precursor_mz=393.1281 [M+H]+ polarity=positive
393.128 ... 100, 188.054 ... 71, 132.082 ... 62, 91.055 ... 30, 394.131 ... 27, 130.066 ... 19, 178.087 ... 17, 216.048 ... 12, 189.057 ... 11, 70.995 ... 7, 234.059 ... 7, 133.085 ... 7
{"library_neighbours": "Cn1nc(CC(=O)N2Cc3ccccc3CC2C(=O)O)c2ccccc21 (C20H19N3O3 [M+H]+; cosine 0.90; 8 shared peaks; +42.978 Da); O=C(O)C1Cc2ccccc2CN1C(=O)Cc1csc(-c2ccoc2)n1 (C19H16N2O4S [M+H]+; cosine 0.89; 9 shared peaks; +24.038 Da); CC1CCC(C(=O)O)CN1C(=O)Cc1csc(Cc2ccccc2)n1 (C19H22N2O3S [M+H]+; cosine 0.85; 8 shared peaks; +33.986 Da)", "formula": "C22H20N2O3S", "fragments": "216.048 C12H10NOS+; 188.054 C11H10NS+; 178.087 C10H12NO2+; 132.082 C9H10N+; 130.066 C9H8N+; 91.055 C7H7+", "smiles": "O=C(O)C1CN(C(=O)Cc2csc(Cc3ccccc3)n2)Cc2ccccc21", "name": "2-[2-(2-benzyl-1,3-thiazol-4-yl)acetyl]-1,2,3,4-tetrahydroisoquinoline-4-carboxylic acid", "instrument": "Bruker timsTOF Pro 2", "collision_energy": "20/40/60 eV combined", "ccs": "192.2"}
